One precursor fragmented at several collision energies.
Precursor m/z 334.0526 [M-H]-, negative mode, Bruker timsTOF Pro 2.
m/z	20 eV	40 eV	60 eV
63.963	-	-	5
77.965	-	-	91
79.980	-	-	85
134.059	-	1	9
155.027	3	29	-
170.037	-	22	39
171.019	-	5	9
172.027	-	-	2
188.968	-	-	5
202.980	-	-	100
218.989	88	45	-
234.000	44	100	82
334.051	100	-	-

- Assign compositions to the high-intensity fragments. 234.000 C8H9ClNO3S-, 218.989 C8H8ClO3S-, 155.027 C8H8ClO-, 79.980 H2NO2S-, 77.965 NO2S-
- Identify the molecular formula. C13H18ClNO5S
- Structure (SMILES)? COCc1cc(Cl)cc(S(=O)(=O)NC(C(=O)O)C(C)C)c1
